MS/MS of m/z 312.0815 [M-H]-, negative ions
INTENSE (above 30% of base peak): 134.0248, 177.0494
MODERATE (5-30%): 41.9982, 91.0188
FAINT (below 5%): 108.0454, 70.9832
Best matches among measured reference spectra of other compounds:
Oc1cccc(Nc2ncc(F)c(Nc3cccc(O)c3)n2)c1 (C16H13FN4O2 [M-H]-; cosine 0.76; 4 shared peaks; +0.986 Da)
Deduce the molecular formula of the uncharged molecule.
C16H15N3O2S
Peak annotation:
177.0494 C9H9N2S-; 134.0248 C7H4NO2-; 108.0454 C6H6NO-; 91.0188 C6H3O-; 41.9982 CNO-
Propose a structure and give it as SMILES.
c1c(C)nc2sc(C(=O)Nc3cccc(O)c3)c(N)c2c1C
Instrument:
Orbitrap ID-X
Which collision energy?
60% (normalized)
